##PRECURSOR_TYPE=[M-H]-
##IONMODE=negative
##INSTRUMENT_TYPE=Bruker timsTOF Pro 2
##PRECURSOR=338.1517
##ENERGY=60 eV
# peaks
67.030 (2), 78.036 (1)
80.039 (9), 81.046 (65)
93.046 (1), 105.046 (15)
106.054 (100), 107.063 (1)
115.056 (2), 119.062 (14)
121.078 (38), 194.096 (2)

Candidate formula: C19H21N3O3
Translate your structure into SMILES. Cn1cncc1C1CN(C(=O)C2CCc3ccccc32)CC1C(=O)O
